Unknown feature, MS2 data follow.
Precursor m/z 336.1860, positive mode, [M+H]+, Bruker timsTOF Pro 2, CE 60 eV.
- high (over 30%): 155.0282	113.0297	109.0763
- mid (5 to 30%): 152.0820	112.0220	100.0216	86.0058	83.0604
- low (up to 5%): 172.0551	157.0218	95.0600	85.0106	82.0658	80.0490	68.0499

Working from [M+H]+: M = 336.1860 - 1.0073 = 335.1787 Da.
Candidates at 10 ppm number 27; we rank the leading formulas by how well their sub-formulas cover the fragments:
C13H26FN5O2S -1.2 ppm, 99%
C16H25N5OS +2.2 ppm, 99%
C14H30N3O2PS -2.7 ppm, 99%
Tie-break: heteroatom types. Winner C16H25N5OS (+2.2 ppm, RDBE 7); runner-up C13H26FN5O2S needs more element kinds.
Product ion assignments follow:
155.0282 C6H7N2OS+, loss of C10H19N3
113.0297 C5H7NS+, loss of C11H19N4O
112.0220 C5H6NS+, loss of C11H20N4O
109.0763 C6H9N2+, loss of C10H17N3OS
100.0216 C4H6NS+, loss of C12H20N4O
Which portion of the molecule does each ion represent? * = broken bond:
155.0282 *C(=O)NCc1scnc1C
113.0297 *Cc1scnc1C
112.0220 *Cc1scnc1C
109.0763 *C(C)c1cn(*)nc1C
Confirmed: Cc1nn(C(C)(C)C)cc1C(C)NC(=O)NCc1scnc1C (C16H25N5OS).
